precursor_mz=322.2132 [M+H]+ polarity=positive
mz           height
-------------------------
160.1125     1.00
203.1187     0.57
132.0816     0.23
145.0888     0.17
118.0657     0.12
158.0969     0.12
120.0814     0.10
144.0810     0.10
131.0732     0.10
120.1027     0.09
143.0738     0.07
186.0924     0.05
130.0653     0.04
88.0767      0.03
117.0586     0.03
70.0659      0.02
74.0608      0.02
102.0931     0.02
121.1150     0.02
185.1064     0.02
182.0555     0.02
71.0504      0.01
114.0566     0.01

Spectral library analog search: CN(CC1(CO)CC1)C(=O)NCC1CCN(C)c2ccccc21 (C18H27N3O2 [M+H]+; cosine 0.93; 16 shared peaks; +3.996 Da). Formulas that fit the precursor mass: C14H28FN3O4 (-1.4 ppm), C17H27N3O3 (+2.1 ppm), C14H31N3O3S (-8.4 ppm); 15 CHNOPSFCl formulas within 10 ppm. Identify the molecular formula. C17H27N3O3. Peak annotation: 203.1187 C12H15N2O+; 160.1125 C11H14N+; 158.0969 C11H12N+; 145.0888 C10H11N+; 144.0810 C10H10N+; 132.0816 C9H10N+; 120.0814 C8H10N+; 118.0657 C8H8N+. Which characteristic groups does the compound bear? alcohol, methoxy, aniline nitrogen, urea, benzene ring. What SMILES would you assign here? C(CC(CO)NC(=O)NCC1CCN(C)c2ccccc21)OC. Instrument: Bruker timsTOF Pro 2. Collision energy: 40 eV. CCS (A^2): 174.6.
